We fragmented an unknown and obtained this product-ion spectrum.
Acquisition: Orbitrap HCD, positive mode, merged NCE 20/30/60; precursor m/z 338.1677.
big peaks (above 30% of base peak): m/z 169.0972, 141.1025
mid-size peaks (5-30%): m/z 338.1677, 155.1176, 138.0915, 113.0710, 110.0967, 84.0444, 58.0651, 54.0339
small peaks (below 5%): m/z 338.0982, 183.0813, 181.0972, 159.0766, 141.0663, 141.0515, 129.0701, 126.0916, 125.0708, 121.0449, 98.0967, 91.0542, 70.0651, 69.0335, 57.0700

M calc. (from [M+H]+): 338.1677 - 1.0073 = 337.1604 Da
Taking C17H21F2N3O2 from the 21 candidates at 5 ppm (+0.7 ppm error, RDBE 8).
Annotated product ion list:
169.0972 C8H13N2O2+, loss of C9H9F2N
155.1176 C8H15N2O+, loss of C9H7F2NO
141.1025 C7H13N2O+, loss of C10H9F2NO
138.0915 C8H12NO+, loss of C9H10F2N2O
113.0710 C5H9N2O+, loss of C12H13F2NO
84.0444 C4H6NO+, loss of C13H16F2N2O
58.0651 C3H8N+, loss of C14H14F2N2O2
Product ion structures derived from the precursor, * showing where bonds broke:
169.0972 *CCCN1C(=O)NC(C)(C)C1=O
58.0651 *NC(*)(C)C
Formula C17H21F2N3O2 - structure CC1(C)NC(=O)N(CCCN2CCCc3cc(F)cc(F)c32)C1=O.
